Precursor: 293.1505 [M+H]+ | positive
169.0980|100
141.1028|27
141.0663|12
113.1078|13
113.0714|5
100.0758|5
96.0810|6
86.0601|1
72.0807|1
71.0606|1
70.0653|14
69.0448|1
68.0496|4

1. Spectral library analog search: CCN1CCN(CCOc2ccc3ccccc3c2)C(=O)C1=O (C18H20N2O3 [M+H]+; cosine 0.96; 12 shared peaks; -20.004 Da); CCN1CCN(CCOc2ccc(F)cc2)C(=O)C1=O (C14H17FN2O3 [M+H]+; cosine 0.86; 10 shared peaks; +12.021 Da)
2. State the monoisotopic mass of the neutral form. 292.1423
3. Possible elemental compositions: C13H25O5P (-2.5 ppm), C15H20N2O4 (+3.1 ppm), C13H25FN2S2 (-3.7 ppm), C12H24N2O4S (-8.4 ppm); 24 CHNOPSFCl formulas within 10 ppm
4. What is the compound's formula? C15H20N2O4
5. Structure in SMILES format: CCN1CCN(CCOc2cccc(OC)c2)C(=O)C1=O
6. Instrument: Bruker timsTOF Pro 2
7. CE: 40 eV
8. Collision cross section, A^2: 163.5
